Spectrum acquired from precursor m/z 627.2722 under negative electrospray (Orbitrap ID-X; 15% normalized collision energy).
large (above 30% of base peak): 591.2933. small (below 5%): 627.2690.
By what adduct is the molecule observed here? [M+Cl]-. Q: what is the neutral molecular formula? C32H36N10O2. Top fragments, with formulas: 591.2933 C32H35N10O2-. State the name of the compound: Targapremir-210. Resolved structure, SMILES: c1ccc(OCCCC(=O)NCCCN=[N+]=[N-])cc1-c1nc2ccc(-c3nc4ccc(N5CCN(C)CC5)cc4[nH]3)cc2[nH]1.
